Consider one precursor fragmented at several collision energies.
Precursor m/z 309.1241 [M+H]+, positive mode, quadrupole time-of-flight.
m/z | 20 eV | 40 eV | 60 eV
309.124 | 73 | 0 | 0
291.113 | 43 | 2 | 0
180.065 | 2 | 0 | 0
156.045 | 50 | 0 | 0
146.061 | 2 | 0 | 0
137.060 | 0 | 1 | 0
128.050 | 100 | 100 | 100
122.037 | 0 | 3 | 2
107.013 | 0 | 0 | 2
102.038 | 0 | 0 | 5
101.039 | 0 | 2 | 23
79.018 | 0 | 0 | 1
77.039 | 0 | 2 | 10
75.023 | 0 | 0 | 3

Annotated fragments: 291.113 C18H15N2O2+, 156.045 C10H6NO+, 128.050 C9H6N+, 101.039 C8H5+. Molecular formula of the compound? C18H16N2O3. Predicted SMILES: c1(NC(=O)c2nccc3ccccc23)cc(OC)cc(OC)c1. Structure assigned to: N-(3,5-dimethoxyphenyl)isoquinoline-1-carboxamide.
